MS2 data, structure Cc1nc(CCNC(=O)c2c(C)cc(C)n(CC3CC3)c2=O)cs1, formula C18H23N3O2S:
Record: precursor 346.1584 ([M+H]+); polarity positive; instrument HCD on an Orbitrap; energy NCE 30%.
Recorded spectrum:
LARGE: 204.1020 | MEDIUM: 150.0550; 126.0372; 346.1582 | SMALL: 221.1286
